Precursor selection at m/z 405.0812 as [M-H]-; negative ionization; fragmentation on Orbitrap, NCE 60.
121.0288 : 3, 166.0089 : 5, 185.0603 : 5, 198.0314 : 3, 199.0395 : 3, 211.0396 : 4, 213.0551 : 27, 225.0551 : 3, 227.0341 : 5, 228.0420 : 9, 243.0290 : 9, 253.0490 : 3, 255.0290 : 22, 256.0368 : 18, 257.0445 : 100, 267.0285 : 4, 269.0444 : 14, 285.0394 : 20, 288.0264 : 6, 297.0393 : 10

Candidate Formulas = C16H21ClF5O2P (-0.8 ppm), C26H15ClN2O (+2.9 ppm), C13H16F6N4O2S (-3.3 ppm), C19H18O10 (-3.7 ppm); 117 CHNOPSFCl formulas within 5 ppm
Formula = C19H18O10
Class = Organoheterocyclic compounds > Benzopyrans > 1-benzopyrans
Np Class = Shikimates and Phenylpropanoids / Xanthones
Groups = phenol, alcohol, benzene ring
Smiles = O=c1c2cc(O)ccc2oc2c(C3OC(CO)C(O)C(O)C3O)c(O)cc(O)c12
Name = Lancerin
Reported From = Polygala tenuifolia, Polygala caudata, Tripterospermum lanceolatum, Polygala sibirica
